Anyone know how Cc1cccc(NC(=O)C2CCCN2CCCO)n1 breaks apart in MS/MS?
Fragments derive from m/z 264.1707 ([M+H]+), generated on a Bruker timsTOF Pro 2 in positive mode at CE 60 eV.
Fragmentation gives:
70.0654(8)(C4H8N+) 84.0812(100)(C5H10N+) 92.0503(2)(C6H6N+) 109.0767(4)(C6H9N2+) 128.1078(15)(C7H14NO+)
